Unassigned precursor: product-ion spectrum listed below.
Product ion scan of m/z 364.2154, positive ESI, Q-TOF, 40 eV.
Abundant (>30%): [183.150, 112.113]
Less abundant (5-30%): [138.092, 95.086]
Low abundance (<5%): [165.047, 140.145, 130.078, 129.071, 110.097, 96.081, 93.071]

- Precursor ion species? [M+H]+
- Determine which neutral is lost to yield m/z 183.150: C10H12ClN
- Which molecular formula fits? C20H30ClN3O
- Predicted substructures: tertiary amine; urea; benzene ring; piperidine; aryl chloride
- Top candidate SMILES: CN(C)CCC1CCN(C(=O)NC2CC(c3ccccc3Cl)C2)CC1
